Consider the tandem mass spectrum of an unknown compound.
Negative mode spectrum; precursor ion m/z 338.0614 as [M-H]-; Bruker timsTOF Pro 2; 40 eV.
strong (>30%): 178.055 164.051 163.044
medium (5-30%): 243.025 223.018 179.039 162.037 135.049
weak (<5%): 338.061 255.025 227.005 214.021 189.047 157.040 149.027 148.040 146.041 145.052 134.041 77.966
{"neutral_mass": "339.0689", "formula": "C14H14FN3O4S", "groups": "lactam, sulfonamide, benzene ring, aryl fluoride", "smiles": "O=S(=O)(NCc1ncc(C)o1)c1cc2c(cc1F)NC(=O)CC2"}
